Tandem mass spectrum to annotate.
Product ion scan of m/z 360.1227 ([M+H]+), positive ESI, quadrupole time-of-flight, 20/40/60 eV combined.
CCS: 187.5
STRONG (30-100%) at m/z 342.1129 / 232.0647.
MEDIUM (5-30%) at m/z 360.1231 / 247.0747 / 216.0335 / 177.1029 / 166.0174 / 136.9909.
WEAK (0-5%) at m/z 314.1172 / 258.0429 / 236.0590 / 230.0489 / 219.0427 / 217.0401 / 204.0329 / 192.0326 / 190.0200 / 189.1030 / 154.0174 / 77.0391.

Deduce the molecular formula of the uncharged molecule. C17H18ClN5O2
Structure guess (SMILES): N#Cc1cnc(N2CCCC(O)(Cc3nc(C4CC4)no3)C2)c(Cl)c1
